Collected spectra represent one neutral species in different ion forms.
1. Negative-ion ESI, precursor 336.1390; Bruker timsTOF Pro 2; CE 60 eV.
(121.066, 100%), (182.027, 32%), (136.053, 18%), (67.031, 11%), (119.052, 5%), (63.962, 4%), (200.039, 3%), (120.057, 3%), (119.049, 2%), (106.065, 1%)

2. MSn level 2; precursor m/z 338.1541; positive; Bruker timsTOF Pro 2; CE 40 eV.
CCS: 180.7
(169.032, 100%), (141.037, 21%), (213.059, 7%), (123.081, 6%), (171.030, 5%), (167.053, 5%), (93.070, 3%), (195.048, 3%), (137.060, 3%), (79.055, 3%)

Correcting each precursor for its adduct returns 337.1463 from 336.1390 as [M-H]-; 337.1468 from 338.1541 as [M+H]+.
Formula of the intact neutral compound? C16H23N3O3S. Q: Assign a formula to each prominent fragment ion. from the [M-H]- precursor, 200.039 C8H10NO3S-; 182.027 C8H8NO2S-; 121.066 C8H9O-; 67.031 C3H3N2-; 63.962 O2S-. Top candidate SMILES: CCOc1cc(C)c(C)cc1S(=O)(=O)NCCCn1ccnc1. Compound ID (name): 2-ethoxy-N-[3-(1H-imidazol-1-yl)propyl]-4,5-dimethylbenzene-1-sulfonamide.
